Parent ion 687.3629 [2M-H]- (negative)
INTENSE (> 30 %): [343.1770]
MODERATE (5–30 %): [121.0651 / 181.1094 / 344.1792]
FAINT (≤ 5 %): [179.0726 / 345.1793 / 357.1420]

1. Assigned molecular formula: C18H24N4O3
2. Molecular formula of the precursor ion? C36H47N8O6-
3. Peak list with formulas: 343.1770 C18H23N4O3-, 181.1094 C8H13N4O-, 121.0651 C8H9O-
4. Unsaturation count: 9
5. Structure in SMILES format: Cc1cccc(C)c1OCC(=O)N(C)CC1OCCC1c1ncn[nH]1
6. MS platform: Bruker timsTOF Pro 2
7. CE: 40 eV
8. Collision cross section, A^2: 257.0
